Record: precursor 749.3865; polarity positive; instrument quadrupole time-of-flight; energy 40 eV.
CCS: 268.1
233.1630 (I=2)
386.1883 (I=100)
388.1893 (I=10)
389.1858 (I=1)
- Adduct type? [2M+Na]+
- Which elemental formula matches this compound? C19H29N3O2S
- Precursor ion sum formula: C38H58N6NaO4S2+
- Deduced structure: C1CN(C(=O)NCCc2cccs2)CCC1C(=O)N1CCCC(C)C1
